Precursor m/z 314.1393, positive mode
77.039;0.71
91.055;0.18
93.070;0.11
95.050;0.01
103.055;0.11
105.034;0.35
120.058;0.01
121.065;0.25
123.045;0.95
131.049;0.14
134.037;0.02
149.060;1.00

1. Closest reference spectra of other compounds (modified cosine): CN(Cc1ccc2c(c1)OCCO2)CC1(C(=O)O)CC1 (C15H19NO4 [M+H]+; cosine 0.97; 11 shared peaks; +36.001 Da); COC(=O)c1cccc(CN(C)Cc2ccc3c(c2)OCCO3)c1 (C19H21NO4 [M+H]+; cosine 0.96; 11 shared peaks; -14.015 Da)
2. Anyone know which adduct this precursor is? [M+H]+
3. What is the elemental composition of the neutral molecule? C18H19NO4
4. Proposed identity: 2-({[(2,3-dihydro-1,4-benzodioxin-6-yl)methyl](methyl)amino}methyl)benzoic acid
5. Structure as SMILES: CN(Cc1ccc2c(c1)OCCO2)Cc1ccccc1C(=O)O
6. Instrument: Bruker timsTOF Pro 2
7. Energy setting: 60 eV
8. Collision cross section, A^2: 172.6
